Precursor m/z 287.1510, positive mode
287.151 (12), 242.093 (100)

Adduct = [M+H]+
Neutral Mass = 286.1430
Formula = C15H18N4O2
Fragments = 242.093 C13H12N3O2+
Neutral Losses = C2H7N (dimethylamine or ethylamine) to 242.093
Groups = amide, benzene ring, imidazole
Smiles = CCNC(=O)c1ccc(C)c(NC(=O)c2cncn2C)c1
Name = N-[5-(ethylcarbamoyl)-2-methylphenyl]-1-methyl-1H-imidazole-5-carboxamide
Instrument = Bruker timsTOF Pro 2
Collision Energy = 20 eV
Ccs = 169.5
